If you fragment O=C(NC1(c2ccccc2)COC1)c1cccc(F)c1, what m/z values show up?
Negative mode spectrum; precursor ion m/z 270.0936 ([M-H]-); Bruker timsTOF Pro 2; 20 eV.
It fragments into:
m/z          I
240.083      999
137.040      504
225.060      96
95.030       28
109.045      26
